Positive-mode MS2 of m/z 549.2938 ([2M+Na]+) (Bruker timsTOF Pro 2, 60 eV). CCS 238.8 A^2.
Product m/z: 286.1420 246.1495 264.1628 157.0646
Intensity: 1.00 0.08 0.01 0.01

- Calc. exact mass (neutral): 263.1521
- What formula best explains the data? C15H21NO3
- Structural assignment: COc1c(C)cc(C(=O)N2CCCC2CO)cc1C
- Name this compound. [1-(4-methoxy-3,5-dimethylbenzoyl)pyrrolidin-2-yl]methanol
